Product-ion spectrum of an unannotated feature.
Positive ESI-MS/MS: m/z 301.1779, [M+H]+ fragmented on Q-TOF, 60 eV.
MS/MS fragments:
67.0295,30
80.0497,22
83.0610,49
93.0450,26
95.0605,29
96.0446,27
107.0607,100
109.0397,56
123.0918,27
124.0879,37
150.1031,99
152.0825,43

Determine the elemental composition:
C15H20N6O
Putative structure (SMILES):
COc1ccnc(N2CCN(c3nc(C)cc(C)n3)CC2)n1
